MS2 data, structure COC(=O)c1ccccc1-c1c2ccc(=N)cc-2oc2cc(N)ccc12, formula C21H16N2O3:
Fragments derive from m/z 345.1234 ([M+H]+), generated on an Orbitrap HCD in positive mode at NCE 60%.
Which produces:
Mz:285.1023 | int:100; Mz:345.1229 | int:84; Mz:270.0914 | int:24; Mz:328.0958 | int:6; Mz:313.0965 | int:3; Mz:286.0859 | int:3
